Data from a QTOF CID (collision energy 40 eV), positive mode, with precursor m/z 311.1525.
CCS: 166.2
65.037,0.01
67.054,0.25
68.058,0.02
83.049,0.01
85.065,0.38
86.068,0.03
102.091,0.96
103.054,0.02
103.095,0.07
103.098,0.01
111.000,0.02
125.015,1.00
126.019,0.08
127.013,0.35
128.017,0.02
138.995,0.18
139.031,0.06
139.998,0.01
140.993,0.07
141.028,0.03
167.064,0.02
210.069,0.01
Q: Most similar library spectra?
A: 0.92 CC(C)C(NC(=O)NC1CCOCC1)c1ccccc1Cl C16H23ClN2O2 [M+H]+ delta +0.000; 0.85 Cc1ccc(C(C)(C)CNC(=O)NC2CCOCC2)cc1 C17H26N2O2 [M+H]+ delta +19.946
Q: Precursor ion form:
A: [M+H]+
Q: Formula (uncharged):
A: C16H23ClN2O2
Q: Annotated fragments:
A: 125.015 C7H6Cl+, 102.091 C5H12NO+, 85.065 C5H9O+
Q: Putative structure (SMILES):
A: CC(C)(CNC(=O)NCC1CCOC1)c1ccccc1Cl
